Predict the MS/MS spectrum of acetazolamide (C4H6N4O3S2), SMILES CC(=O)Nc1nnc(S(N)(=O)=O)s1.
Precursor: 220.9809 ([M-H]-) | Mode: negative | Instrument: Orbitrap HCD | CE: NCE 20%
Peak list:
over 30%: 57.975	83.025	220.980 [C4H5N4O3S2-] | 5 to 30%: 79.981 [H2NO2S-] | up to 5%: 72.986	77.965 [NO2S-]	142.008 [C4H4N3OS-]
